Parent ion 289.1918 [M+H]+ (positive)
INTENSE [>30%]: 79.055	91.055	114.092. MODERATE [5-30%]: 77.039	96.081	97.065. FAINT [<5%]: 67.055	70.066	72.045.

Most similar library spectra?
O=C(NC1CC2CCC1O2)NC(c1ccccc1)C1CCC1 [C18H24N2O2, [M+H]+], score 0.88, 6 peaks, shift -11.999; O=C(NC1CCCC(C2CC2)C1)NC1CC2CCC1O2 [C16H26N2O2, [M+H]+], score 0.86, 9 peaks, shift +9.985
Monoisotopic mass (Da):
288.1838
Identify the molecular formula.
C17H24N2O2
Best-matching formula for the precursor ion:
C17H25N2O2+
Propose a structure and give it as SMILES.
CCCC(NC(=O)NC1CC2CCC1O2)c1ccccc1
Instrument:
Bruker timsTOF Pro 2
CE:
40 eV
Collision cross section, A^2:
170.5
